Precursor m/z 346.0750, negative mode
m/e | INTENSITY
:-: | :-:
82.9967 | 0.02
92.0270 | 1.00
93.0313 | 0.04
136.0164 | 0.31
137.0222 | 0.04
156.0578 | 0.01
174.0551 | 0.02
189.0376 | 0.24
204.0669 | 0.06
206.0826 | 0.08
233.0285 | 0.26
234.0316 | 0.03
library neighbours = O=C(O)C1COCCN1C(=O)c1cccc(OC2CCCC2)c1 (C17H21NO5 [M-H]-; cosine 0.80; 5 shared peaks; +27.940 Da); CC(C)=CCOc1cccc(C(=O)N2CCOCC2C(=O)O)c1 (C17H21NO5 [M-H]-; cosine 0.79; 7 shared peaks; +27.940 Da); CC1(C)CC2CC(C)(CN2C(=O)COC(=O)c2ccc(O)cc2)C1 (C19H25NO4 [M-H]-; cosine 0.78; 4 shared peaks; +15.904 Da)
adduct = [M-H]-
neutral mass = 347.0827
formula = C17H17NO5S
smiles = c1csc(COc2cccc(C(=O)N3CCOCC3C(=O)O)c2)c1
name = 4-{3-[(thiophen-2-yl)methoxy]benzoyl}morpholine-3-carboxylic acid
instrument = Bruker timsTOF Pro 2
collision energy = 40 eV
ccs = 178.1
